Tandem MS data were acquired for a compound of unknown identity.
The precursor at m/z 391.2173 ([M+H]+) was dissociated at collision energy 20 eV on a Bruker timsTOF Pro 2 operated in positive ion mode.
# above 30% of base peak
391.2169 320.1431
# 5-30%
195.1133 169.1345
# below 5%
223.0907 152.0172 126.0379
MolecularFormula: C20H30N4O2S
Canonical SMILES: O=C1CC(C2CCCCN2C(=O)NCC(c2cccs2)N2CCCC2)CN1
